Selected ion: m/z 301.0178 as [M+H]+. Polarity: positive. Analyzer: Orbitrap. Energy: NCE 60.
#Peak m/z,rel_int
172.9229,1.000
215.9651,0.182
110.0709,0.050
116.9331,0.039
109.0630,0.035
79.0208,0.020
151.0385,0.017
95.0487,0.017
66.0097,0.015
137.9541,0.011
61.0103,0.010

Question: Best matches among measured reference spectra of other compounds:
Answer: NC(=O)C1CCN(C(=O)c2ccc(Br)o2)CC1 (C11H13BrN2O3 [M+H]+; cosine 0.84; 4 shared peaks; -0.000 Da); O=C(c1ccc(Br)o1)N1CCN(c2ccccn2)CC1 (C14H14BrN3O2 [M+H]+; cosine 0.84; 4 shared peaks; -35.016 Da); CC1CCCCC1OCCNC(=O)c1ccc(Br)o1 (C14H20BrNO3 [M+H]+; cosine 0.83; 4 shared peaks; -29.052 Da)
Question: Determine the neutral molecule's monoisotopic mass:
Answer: 300.0110
Question: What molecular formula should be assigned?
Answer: C11H13BrN2O3
Question: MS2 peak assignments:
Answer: 215.9651 C7H7BrNO2+; 172.9229 C5H2BrO2+; 116.9331 C3H2Br+
Question: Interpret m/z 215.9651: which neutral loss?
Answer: C4H7NO
Question: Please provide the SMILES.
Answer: CCC1C(=O)NCCN1C(=O)c1ccc(Br)o1
Question: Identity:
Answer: 4-[(5-bromofuran-2-yl)carbonyl]-3-ethylpiperazin-2-one
